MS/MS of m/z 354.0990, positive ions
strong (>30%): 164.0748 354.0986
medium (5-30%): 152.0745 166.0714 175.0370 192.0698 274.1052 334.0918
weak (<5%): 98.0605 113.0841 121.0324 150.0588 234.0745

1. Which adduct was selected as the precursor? [M+H]+
2. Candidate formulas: C14H18F3NO4S (+2.4 ppm), C12H21ClF4NO2P (-4.9 ppm), C14H19ClF3N3S (-6.5 ppm); 98 CHNOPSFCl formulas within 10 ppm
3. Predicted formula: C14H18F3NO4S
4. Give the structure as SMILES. CC(CS(C)(=O)=O)N(C)C(=O)COc1ccc(C(F)(F)F)cc1
5. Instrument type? Bruker timsTOF Pro 2
6. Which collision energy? 20 eV
7. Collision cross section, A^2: 178.3
